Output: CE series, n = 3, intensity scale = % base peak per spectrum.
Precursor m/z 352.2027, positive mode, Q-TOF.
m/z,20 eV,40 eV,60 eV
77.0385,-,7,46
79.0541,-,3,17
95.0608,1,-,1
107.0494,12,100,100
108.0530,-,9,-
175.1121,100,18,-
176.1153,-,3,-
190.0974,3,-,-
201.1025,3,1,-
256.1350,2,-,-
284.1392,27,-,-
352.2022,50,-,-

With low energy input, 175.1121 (C12H15O+) is the prominent product ion; with high energy input, 107.0494 (C7H7O+) is.
Determine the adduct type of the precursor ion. [M+H-NH3]+. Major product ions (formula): 284.1392 C16H18N3O2+; 175.1121 C12H15O+; 107.0494 C7H7O+; 79.0541 C6H7+; 77.0385 C6H5+. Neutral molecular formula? C21H28N4O2. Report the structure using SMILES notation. Cn1cc(C2NC(=O)CCC2NCc2cccc(OC3CCCC3)c2)cn1.
